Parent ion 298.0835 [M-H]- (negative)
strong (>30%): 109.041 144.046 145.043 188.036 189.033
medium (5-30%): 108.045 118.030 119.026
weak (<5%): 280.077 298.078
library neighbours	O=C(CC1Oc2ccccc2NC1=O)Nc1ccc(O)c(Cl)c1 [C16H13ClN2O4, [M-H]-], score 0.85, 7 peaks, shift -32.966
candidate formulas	C15H13N3O4 (+0.6 ppm), C10H22ClN3OS2 (+5.0 ppm), C15H16ClF2NO (+6.4 ppm), C10H19F2N3OS2 (-10.0 ppm); 39 CHNOPSFCl formulas within 10 ppm
formula	C15H13N3O4
fragments	188.036 C10H6NO3-, 145.043 C8H5N2O-, 144.046 C9H6NO-, 109.041 C5H5N2O-, 108.045 C6H6NO-
smiles	O=C(CC1Oc2ccccc2NC1=O)Nc1cccnc1O
instrument	Bruker timsTOF Pro 2
collision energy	20 eV
ccs	165.5
